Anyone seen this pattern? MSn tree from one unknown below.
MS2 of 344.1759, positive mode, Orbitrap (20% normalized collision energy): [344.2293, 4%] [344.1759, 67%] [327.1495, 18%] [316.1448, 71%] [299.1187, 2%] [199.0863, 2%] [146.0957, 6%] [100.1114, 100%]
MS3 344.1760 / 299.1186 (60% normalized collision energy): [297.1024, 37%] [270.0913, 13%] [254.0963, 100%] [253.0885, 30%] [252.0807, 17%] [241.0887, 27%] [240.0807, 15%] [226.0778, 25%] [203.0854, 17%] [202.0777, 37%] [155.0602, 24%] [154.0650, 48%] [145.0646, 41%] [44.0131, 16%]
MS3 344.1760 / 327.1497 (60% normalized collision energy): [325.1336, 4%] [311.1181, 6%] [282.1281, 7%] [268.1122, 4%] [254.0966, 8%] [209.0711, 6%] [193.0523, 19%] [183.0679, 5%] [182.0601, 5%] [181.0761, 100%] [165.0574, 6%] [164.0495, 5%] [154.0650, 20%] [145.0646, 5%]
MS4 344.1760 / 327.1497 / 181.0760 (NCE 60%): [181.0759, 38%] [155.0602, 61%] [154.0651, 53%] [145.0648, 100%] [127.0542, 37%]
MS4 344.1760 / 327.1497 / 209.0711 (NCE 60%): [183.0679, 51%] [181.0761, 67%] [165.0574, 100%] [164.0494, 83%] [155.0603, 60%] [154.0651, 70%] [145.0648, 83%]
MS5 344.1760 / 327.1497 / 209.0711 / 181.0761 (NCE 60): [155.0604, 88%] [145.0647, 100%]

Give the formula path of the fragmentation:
C22H22N3O+, minus C2H7N gives C20H15N2O+
C22H22N3O+, minus H3N gives C22H19N2O+, minus C10H10O gives C12H9N2+
C22H22N3O+, minus H3N gives C22H19N2O+, minus C9H10 gives C13H9N2O+, minus CO gives C12H9N2+
What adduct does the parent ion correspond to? [M+H]+. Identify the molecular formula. C22H21N3O. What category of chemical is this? Organoheterocyclic compounds > Pyridines and derivatives > Phenylpyridines. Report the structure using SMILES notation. NC(=O)c1cnc(-c2ccc(C3(N)CCC3)cc2)c(-c2ccccc2)c1. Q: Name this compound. AZD-26.
